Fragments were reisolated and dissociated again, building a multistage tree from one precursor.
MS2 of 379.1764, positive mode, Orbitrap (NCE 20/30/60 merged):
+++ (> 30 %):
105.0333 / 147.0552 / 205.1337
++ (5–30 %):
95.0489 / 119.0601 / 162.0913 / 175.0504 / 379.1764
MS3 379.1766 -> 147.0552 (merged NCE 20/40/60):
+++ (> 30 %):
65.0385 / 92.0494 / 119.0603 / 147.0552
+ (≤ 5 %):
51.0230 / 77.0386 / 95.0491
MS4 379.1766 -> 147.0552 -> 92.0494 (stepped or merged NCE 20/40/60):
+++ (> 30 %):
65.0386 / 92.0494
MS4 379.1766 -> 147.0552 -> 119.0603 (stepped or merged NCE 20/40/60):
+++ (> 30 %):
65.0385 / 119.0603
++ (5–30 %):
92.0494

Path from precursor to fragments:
C21H23N4O3+ -(C13H16N2O2)-> C8H7N2O+ -(C2HNO)-> C6H6N+
C21H23N4O3+ -(C13H16N2O2)-> C8H7N2O+ -(CO)-> C7H7N2+
Q: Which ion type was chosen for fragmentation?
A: [M+H]+
Q: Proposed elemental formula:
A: C21H22N4O3
Q: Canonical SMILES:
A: O=C(Cn1c(=O)[nH]c2ccccc21)N1CCCN(C(=O)c2ccccc2)CC1
